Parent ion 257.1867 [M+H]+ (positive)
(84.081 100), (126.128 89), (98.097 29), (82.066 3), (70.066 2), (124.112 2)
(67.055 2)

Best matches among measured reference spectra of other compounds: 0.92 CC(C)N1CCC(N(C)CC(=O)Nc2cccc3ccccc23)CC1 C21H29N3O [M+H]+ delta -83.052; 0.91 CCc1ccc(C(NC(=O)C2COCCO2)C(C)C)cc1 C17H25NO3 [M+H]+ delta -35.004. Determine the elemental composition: C13H24N2O3. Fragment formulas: 126.128 C8H16N+, 98.097 C6H12N+, 84.081 C5H10N+. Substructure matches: carboxylic acid, amide, tertiary amine, piperidine. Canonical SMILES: CCCN1CCCCC1C(=O)N(C)CCC(=O)O. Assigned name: 3-[N-methyl-1-(1-propylpiperidin-2-yl)formamido]propanoic acid. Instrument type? Bruker timsTOF Pro 2. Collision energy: 60 eV. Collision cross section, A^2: 157.8.
